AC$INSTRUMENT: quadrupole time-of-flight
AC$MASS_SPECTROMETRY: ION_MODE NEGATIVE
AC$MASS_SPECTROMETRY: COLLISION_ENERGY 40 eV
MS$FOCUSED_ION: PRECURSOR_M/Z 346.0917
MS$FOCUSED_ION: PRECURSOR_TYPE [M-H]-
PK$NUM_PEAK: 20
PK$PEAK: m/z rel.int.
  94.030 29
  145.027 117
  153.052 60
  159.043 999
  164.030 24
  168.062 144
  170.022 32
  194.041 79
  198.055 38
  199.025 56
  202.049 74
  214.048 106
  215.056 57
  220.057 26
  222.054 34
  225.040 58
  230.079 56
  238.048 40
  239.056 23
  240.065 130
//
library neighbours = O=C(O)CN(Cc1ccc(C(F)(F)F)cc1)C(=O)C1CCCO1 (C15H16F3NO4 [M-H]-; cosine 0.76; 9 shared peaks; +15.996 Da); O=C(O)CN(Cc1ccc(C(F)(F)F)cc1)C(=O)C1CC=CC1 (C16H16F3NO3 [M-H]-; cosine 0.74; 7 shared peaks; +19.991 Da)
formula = C15H16F3NO5
rdbe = 7
smiles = O=C(O)CN(Cc1ccc(C(F)(F)F)cc1)C(=O)C1COCCO1
